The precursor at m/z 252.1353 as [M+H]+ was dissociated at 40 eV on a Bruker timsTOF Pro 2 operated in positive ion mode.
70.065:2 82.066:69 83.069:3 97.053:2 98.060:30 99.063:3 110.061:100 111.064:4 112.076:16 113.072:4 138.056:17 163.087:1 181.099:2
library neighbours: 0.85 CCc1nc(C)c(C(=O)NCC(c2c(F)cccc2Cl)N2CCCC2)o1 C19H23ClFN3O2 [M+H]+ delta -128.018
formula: C12H17N3O3
fragments: 138.056 C7H8NO2+; 112.076 C6H10NO+; 110.061 C6H8NO+; 98.060 C5H8NO+; 82.066 C5H8N+
smiles: C(C)c1nc(C)c(C(=O)NC2CCN(C)C2=O)o1
